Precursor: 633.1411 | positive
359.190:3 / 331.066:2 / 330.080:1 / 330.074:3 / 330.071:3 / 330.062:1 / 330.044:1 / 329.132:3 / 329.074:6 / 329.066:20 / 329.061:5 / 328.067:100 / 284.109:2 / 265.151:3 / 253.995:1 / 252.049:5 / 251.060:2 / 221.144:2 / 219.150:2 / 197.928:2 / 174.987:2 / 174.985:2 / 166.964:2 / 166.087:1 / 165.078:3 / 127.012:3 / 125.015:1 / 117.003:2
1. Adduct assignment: [2M+Na]+
2. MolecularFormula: C12H19NO4S2
3. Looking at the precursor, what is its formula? C24H38N2NaO8S4+
4. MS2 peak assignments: 252.049 C10H15NNaOS2+
5. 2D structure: Cc1cc(S(=O)(=O)N(CC(=O)O)CC(C)C)c(C)s1
6. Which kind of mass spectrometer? Bruker timsTOF Pro 2
7. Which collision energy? 60 eV
8. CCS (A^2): 244.3
